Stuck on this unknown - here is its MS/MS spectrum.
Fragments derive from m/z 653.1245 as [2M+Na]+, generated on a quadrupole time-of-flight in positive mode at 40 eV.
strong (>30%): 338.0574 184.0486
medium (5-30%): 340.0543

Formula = C15H13N3O3S
Rdbe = 11
Groups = carboxylic acid, amide, benzene ring, thiophene, pyrazole
Smiles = O=C(O)CC(NC(=O)c1cccc2cn[nH]c12)c1cccs1
Name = 3-[(1H-indazol-7-yl)formamido]-3-(thiophen-2-yl)propanoic acid
